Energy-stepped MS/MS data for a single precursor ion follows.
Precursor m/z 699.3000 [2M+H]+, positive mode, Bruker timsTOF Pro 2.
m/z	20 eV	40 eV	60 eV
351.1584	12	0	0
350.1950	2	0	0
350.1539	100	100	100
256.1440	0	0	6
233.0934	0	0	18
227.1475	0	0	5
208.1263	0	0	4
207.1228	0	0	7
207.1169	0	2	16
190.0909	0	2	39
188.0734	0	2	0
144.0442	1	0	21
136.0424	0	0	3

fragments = 190.0909 C8H16NO2S+; 144.0442 C9H6NO+
formula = C17H23N3O3S
smiles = CS(=O)(=O)CCN1CCC(NC(=O)c2cc3ccccc3[nH]2)CC1
